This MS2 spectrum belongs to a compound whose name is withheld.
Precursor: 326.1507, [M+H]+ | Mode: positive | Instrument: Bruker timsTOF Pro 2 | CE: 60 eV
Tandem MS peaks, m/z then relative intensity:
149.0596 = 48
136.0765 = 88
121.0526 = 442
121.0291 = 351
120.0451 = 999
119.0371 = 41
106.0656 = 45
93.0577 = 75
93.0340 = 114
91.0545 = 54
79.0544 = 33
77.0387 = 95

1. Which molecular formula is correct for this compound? C18H19N3O3
2. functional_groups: methoxy, aniline nitrogen, benzene ring
3. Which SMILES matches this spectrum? c1(OC)ccccc1NCc1nnc(-c2ccc(OCC)cc2)o1
4. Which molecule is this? N-{[5-(4-ethoxyphenyl)-1,3,4-oxadiazol-2-yl]methyl}-2-methoxyaniline
